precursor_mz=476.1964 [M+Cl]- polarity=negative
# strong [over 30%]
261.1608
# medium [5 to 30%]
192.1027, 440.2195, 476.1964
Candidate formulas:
C23H37FNO2PS (+0.8 ppm), C18H37Cl2N5O3 (-0.8 ppm), C24H31N3O5 (+1.4 ppm), C27H36ClNS (+2.9 ppm); 51 CHNOPSFCl formulas within 5 ppm
Which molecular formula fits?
C24H31N3O5
Fragment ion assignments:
440.2195 C24H30N3O5-, 261.1608 C15H21N2O2-, 192.1027 C11H14NO2-
Which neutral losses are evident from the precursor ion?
ClH (hydrogen chloride) to 440.2195
Compound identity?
N1-(3,5-DIMETHOXYPHENYL)-N3-[(3-METHOXYPHENYL)METHYL]-3-METHYLPIPERIDINE-1,3-DICARBOXAMIDE
Write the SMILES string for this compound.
COc1cccc(CNC(=O)C2(C)CCCN(C(=O)Nc3cc(OC)cc(OC)c3)C2)c1
Which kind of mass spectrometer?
Orbitrap ID-X
CE:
NCE 20/30/60 merged
